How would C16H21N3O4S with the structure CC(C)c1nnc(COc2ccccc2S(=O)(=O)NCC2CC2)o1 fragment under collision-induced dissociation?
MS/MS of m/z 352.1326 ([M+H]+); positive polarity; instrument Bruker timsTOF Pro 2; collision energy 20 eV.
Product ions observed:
137.072 42
152.095 115
165.103 68
180.127 251
272.152 38
281.060 772 C12H13N2O4S+
298.087 105 C12H16N3O4S+
352.133 999 C16H22N3O4S+
